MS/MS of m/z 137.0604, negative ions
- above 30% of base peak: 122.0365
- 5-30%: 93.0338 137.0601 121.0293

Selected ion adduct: [M-H]-
Molecule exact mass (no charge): 138.0681
Empirical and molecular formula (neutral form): C8H10O2
Losses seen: CH3 (a methyl radical) to 122.0365
Present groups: phenol; benzene ring
SMILES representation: CCc1ccc(O)c(O)c1
Which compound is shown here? 4-Ethylcatechol
Instrument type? Orbitrap ID-X
Energy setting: 60% (normalized)
